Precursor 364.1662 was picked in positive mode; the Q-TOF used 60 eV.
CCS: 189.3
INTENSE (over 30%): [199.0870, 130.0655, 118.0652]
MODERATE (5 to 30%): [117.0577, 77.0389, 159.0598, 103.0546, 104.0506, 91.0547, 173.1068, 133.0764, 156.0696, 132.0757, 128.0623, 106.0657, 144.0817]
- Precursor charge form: [M+H]+
- Exact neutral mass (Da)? 363.1583
- Can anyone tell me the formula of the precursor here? C21H22N3O3+
- Dominant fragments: 199.0870 C12H11N2O+, 130.0655 C9H8N+, 118.0652 C8H8N+, 117.0577 C8H7N+, 104.0506 C7H6N+, 103.0546 C8H7+, 91.0547 C7H7+, 77.0389 C6H5+
- Empirical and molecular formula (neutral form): C21H21N3O3
- Ring/double-bond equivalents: 13
- What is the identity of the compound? methyl 3-(3,5-dimethyl-1-phenyl-1H-pyrazole-4-amido)-2-methylbenzoate
- SMILES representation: COC(=O)c1cccc(NC(=O)c2c(C)nn(-c3ccccc3)c2C)c1C
